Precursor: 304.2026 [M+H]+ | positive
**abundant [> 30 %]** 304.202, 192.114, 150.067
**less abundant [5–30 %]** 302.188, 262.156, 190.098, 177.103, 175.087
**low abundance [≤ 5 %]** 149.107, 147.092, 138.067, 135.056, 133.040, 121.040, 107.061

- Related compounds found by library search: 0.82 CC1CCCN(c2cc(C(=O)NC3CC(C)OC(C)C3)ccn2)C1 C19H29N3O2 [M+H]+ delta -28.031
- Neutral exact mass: 303.1947
- Identify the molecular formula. C17H25N3O2
- Which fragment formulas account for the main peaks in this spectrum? 192.114 C10H14N3O+, 190.098 C10H12N3O+, 150.067 C7H8N3O+
- Lost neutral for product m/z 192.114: C7H12O
- Write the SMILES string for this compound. O=C(NC1CCC(CO)CC1)c1ccc(N2CCCC2)nc1
- Which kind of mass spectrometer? Bruker timsTOF Pro 2
- CE: 40 eV
- Collision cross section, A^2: 186.7
